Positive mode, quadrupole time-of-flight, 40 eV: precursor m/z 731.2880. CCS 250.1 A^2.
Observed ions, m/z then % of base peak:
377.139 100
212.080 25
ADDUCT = [2M+Na]+
FORMULA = C19H19FN4O2
SMILES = CN(Cc1nc2ccccc2c(=O)[nH]1)C(=O)NCCc1ccccc1F
